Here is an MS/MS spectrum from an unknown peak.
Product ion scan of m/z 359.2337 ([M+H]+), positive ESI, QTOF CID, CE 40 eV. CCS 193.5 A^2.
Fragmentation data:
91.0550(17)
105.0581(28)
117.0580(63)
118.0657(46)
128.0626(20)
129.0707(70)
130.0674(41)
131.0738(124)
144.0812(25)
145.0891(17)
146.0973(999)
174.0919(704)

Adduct [M+H]+ -> M = 359.2337 - 1.0073 = 358.2264 Da
formula_candidates=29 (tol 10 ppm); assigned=C21H30N2O3; error=+2.2 ppm; rdbe=8
Annotated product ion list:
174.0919 C11H12NO+, loss of C10H19NO2
146.0973 C10H12N+, loss of C11H19NO3
131.0738 C9H9N+, loss of C12H22NO3
130.0674 C9H8N+, loss of C12H23NO3
129.0707 C10H9+, loss of C11H22N2O3
118.0657 C8H8N+, loss of C13H23NO3
117.0580 C8H7N+, loss of C13H24NO3
Each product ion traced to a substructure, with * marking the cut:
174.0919 *C(=O)c1cc(C2CC2)[nH]c1C1CC1
146.0973 *c1cc(C2CC2)[nH]c1C1CC1
ID: C1COCCC12C(NC(=O)c1cc(C3CC3)[nH]c1C1CC1)CC2OCC  FORMULA: C21H30N2O3
